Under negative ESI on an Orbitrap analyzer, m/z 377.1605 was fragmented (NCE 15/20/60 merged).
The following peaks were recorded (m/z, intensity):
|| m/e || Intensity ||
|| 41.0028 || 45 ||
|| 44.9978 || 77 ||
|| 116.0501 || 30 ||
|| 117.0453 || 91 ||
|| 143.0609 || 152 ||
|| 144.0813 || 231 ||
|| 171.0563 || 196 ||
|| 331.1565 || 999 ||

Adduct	[M+HCOO]-
Fragments	331.1565 C20H19N4O-, 171.0563 C10H7N2O-, 144.0813 C10H10N-, 143.0609 C9H7N2-, 117.0453 C7H5N2-
Neutral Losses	CH2O2 (formic acid from the adduct) to 331.1565
Formula	C20H20N4O
Rdbe	13
Smiles	CC(c1cccc(C#N)c1)N(C)C(=O)CCc1[nH]nc2ccccc12
